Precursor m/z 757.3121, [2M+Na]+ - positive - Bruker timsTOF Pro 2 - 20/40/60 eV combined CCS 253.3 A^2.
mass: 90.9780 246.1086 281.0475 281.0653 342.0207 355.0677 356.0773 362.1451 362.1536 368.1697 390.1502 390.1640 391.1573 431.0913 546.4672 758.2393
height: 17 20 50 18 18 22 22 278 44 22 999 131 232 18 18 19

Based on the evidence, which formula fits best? C17H20F3N5O. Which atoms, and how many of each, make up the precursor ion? C34H40F6N10NaO2+. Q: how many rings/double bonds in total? 9. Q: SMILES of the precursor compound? Cc1ccc(Cc2nnn(CC(=O)N3CCCC(C(F)(F)F)C3)n2)cc1.
